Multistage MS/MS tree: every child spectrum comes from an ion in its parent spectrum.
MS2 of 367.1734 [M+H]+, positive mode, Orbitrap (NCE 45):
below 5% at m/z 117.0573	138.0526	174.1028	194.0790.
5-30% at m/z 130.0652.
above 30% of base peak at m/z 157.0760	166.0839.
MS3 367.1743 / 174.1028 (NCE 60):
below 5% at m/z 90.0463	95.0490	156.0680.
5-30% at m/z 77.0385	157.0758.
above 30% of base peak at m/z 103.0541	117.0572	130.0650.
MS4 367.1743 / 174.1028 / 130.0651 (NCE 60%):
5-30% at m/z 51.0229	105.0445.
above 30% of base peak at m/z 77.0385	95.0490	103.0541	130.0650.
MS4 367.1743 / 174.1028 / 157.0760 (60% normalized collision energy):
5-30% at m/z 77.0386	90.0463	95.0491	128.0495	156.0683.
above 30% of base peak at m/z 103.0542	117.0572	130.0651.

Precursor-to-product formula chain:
C18H22F3N4O+, minus C8H10F3NO gives C10H12N3+, minus CH4N2 gives C9H8N+
C18H22F3N4O+, minus C8H10F3NO gives C10H12N3+, minus H3N gives C10H9N2+
1. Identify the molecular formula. C18H21F3N4O
2. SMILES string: O=C(NCc1ccccc1-n1cccn1)C1CCCN(CC(F)(F)F)C1
3. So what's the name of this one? N-{[2-(1H-pyrazol-1-yl)phenyl]methyl}-1-(2,2,2-trifluoroethyl)piperidine-3-carboxamide
